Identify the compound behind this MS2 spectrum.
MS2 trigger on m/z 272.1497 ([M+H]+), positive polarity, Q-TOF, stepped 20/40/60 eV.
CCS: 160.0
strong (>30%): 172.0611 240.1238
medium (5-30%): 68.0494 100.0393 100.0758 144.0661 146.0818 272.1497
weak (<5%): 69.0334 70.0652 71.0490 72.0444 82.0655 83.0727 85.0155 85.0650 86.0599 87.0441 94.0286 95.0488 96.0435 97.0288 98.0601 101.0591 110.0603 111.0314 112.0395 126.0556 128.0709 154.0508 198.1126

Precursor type [M+H]+; M(neutral) = 272.1497 - 1.0073 = 271.1424 Da.
Tolerance 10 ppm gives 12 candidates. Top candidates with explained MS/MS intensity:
C13H21NO5 +1.7 ppm, 99%
C11H23F2NO2S +2.5 ppm, 79%
C14H17N5O -3.3 ppm, 56%
Flag: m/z 146.0818 has no C11H23F2NO2S-derived formula; C13H21NO5 gives C6H12NO3+.
Fragment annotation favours C13H21NO5, with a +1.7 ppm error and RDBE of 4.
Assigned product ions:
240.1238 C12H18NO4+, loss of methanol (CH4O)
198.1126 C10H16NO3+, loss of C3H6O2 (methyl acetate or propionic acid)
172.0611 C7H10NO4+, loss of C6H12O
146.0818 C6H12NO3+, loss of C7H10O2
144.0661 C6H10NO3+, loss of C7H12O2
100.0758 C5H10NO+, loss of C8H12O4
100.0393 C4H6NO2+, loss of C9H16O3
85.0155 C3H3NO2+, loss of C10H19O3
68.0494 C4H6N+, loss of C9H16O5
Here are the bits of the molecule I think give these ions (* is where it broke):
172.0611 *C(=O)N1CCC(OC)(C(=O)O)C1
146.0818 *N1CCC(OC)(C(=O)O)C1
144.0661 *N1CCC(OC)(C(=O)O)C1
100.0758 *N1CCC(*)(OC)C1
Solution: 3-methoxy-1-[2-(1-methoxycyclobutyl)acetyl]pyrrolidine-3-carboxylic acid (C13H21NO5), SMILES COC1(CC(=O)N2CCC(OC)(C(=O)O)C2)CCC1.
